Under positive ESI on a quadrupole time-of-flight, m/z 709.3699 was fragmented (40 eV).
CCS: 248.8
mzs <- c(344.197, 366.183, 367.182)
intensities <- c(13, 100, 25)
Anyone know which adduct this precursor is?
[2M+Na]+
Formula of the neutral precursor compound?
C19H25N3O3
